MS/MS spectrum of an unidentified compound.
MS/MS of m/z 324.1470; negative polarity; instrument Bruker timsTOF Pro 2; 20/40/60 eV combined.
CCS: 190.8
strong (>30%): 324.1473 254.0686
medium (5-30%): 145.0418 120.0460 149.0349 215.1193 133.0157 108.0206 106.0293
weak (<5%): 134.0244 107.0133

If [M-H]- is correct, the neutral compound is 324.1470 + 1.0073 = 325.1543 Da.
Accurate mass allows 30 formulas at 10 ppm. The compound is C17H19N5O2 (+1.2 ppm, 11 rings plus double bonds).
Key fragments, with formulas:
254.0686 C12H8N5O2-, loss of C5H10
133.0157 C5HN4O-, loss of C12H17NO
120.0460 C7H6NO-, loss of C10H12N4O
It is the C17H19N5O2 compound drawn as O=c1nc(NCc2ccc(OC3CCCC3)cc2)[nH]c2[nH]ncc12.
